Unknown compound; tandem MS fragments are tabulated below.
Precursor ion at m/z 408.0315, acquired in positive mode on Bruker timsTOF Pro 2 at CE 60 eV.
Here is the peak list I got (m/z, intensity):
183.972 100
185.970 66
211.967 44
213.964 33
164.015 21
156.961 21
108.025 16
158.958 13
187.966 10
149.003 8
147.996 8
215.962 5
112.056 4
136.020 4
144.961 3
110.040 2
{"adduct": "[M+H]+", "neutral_mass": "407.0240", "formula": "C18H12Cl2FN3O3", "name": "N-(3-carbamoyl-4-fluorophenyl)-3-(2,4-dichlorophenyl)-5-methyl-1,2-oxazole-4-carboxamide", "smiles": "Cc1onc(-c2ccc(Cl)cc2Cl)c1C(=O)Nc1ccc(F)c(C(N)=O)c1"}
